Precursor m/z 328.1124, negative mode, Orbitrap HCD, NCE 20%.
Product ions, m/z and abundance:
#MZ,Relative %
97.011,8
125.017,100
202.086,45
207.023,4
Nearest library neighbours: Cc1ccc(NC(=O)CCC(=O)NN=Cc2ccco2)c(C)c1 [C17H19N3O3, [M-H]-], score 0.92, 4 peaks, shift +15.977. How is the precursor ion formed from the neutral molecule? [M-H]-. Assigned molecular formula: C17H19N3O2S. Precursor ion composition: C17H18N3O2S-. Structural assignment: Cc1ccc(NC(=O)CCC(=O)NN=Cc2cccs2)cc1C.
